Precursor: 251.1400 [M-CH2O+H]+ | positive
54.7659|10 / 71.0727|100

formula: C14H20N2O4
precursor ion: C13H19N2O3+
fragments: 71.0727 C4H9N+
smiles: Cc1cnc(COCC(=O)N2CCOCC23CCC3)o1
instrument: Bruker timsTOF Pro 2
collision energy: 60 eV
ccs: 153.6
